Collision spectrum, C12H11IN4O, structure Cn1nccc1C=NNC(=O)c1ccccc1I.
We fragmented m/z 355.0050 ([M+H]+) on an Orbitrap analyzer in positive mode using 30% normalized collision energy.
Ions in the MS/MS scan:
above 30% of base peak:
108.0552
5-30%:
230.9302,355.0051,83.0599
below 5%:
188.0703,272.9522
